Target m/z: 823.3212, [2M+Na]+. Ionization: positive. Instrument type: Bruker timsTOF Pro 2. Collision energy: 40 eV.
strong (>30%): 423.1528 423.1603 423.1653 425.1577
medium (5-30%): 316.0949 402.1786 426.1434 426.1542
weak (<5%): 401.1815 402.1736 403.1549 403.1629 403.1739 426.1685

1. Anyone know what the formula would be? C21H25ClN4O2
